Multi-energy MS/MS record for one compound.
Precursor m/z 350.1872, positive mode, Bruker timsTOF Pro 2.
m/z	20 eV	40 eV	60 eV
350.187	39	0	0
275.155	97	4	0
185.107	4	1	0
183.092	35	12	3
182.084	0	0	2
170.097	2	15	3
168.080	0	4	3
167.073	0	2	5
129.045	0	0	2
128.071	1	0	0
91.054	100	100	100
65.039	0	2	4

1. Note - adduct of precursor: [M+H]+
2. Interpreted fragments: 275.155 C19H19N2+, 183.092 C12H11N2+, 170.097 C12H12N+, 91.054 C7H7+
3. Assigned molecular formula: C21H23N3O2
4. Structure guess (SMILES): c1ccc(N2CCC(NC(=O)COCc3ccccc3)CC2)c(C#N)c1
